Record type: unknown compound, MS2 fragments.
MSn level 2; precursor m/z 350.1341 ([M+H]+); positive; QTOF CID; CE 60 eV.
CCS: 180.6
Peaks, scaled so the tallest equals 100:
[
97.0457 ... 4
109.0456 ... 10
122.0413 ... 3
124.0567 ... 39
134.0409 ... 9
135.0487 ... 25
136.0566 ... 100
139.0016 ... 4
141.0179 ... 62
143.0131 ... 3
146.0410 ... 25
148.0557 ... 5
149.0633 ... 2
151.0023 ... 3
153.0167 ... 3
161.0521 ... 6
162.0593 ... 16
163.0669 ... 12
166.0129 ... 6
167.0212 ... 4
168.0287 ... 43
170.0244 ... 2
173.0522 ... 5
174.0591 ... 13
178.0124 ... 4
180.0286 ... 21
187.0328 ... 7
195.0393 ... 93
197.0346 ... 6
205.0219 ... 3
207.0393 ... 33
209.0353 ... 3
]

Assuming [M+H]+, what neutral mass results? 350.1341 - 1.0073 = 349.1268 Da.
Formula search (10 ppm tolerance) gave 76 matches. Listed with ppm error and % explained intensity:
C8H22F2N7O2PS +2.0 ppm, 96%
C17H20FN3O2S +2.3 ppm, 100%
C15H22F2NO4P +3.9 ppm, 97%
On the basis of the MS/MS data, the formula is C17H20FN3O2S (+2.3 ppm; 9 rings and double bonds).
With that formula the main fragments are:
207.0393 C10H8FN2S+, loss of C7H13NO2
195.0393 C9H8FN2S+, loss of C8H13NO2
187.0328 C10H7N2S+, loss of C7H14FNO2
180.0286 C9H7FNS+, loss of C8H14N2O2
109.0456 C7H6F+, loss of C10H15N3O2S; fluorobenzyl
Substructures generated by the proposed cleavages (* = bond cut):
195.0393 *Nc1scnc1-c1ccc(F)cc1
180.0286 *c1scnc1-c1ccc(F)cc1
Note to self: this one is CC(C)(C)CC(=O)NCC(=O)Nc1scnc1-c1ccc(F)cc1, C17H20FN3O2S.
